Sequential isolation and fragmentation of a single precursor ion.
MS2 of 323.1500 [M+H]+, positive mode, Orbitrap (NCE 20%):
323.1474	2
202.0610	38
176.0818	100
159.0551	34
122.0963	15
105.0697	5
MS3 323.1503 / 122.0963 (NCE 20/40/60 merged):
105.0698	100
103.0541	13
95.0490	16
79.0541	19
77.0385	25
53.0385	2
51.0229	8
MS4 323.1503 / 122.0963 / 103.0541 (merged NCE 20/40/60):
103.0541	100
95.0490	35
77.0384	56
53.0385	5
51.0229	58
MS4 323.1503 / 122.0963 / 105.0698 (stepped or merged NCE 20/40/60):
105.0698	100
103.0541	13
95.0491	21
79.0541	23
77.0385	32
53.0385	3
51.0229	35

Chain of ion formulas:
C18H19N4O2+, minus C10H7N3O2 gives C8H12N+, minus H5N gives C8H7+
C18H19N4O2+, minus C10H7N3O2 gives C8H12N+, minus H3N gives C8H9+
1. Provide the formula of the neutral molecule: C18H18N4O2
2. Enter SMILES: O=C(NCCc1ccccc1)NCc1nccnc1-c1ccoc1
